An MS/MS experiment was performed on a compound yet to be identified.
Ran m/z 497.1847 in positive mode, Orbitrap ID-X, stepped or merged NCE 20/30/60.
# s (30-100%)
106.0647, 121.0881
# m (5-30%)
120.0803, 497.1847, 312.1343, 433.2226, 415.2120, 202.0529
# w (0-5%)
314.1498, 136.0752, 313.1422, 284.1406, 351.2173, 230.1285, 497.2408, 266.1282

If [M+H]+ is correct, the neutral compound is 497.1847 - 1.0073 = 496.1774 Da.
How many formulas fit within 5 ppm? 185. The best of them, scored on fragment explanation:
C22H26F2N4O7 +0.9 ppm, 94%
C14H32F3N8O2PS2 -1.0 ppm, 95%
C25H28N4O5S -1.2 ppm, 99%
Consensus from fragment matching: C25H28N4O5S (-1.2 ppm error, RDBE 14).
Proposed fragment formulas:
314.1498 C17H20N3O3+, loss of C8H9NO2S
312.1343 C17H18N3O3+, loss of C8H11NO2S
121.0881 C8H11N+, loss of C17H18N3O5S
120.0803 C8H10N+, loss of C17H19N3O5S
106.0647 C7H8N+, loss of C18H21N3O5S
Observed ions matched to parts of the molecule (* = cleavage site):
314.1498 *c1cc(-c2c(CCC)nn3c2NC(=O)CCC3=O)ccc1OC
312.1343 *c1cc(-c2c(CCC)nn3c2NC(=O)CCC3=O)ccc1OC
121.0881 *Nc1ccc(CC)cc1
120.0803 *Nc1ccc(CC)cc1
Formula C25H28N4O5S - structure CCCc1nn2c(c1-c1ccc(OC)c(S(=O)(=O)Nc3ccc(CC)cc3)c1)NC(=O)CCC2=O.
